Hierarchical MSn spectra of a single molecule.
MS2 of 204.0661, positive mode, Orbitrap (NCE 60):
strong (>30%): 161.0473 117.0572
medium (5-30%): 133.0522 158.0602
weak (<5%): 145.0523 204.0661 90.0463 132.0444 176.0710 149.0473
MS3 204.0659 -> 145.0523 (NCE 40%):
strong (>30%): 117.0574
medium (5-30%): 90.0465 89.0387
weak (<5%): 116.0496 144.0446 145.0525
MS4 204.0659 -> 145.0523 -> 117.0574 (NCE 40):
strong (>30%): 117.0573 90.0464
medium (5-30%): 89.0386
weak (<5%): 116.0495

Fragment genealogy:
C11H10NO3+ -(C2H3O2)-> C9H7NO+ -(CO)-> C8H7N+
ADDUCT: [M+H]+
FORMULA: C11H9NO3
SMILES: COc1ccc2nccc(C(=O)O)c2c1
NAME: Quininic acid
